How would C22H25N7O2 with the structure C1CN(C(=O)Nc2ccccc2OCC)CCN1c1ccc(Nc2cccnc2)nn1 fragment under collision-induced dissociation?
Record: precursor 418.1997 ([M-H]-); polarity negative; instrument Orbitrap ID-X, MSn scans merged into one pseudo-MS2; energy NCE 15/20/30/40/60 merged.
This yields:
mz: [117.046,118.041,169.052,170.060,171.068,184.063,185.071,186.078,198.078,210.078,255.136,281.116]
abundance: [7,4,3,5,2,6,21,8,8,18,100,3]
label: ["C7H5N2-","C6H4N3-","C9H5N4-","C9H6N4-","C9H7N4-","C9H6N5-","C9H7N5-","C9H8N5-","C10H8N5-","C11H8N5-","C13H15N6-","C14H13N6O-"]
